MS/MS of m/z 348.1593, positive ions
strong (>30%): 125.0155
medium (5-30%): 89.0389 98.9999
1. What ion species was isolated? [M+H]+
2. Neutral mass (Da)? 347.1513
3. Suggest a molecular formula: C17H22ClN5O
4. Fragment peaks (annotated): 125.0155 C7H6Cl+; 89.0389 C7H5+
5. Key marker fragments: 125.0155 = chlorobenzyl
6. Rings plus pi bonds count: 9
7. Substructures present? amide; tertiary amine; benzene ring; piperidine; aryl chloride
8. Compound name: N-({1-[(2-chlorophenyl)methyl]piperidin-4-yl}methyl)-2-(1H-1,2,4-triazol-1-yl)acetamide
9. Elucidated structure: O=C(Cn1cncn1)NCC1CCN(Cc2ccccc2Cl)CC1
10. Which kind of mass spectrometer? Bruker timsTOF Pro 2
11. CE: 60 eV
12. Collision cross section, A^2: 180.4
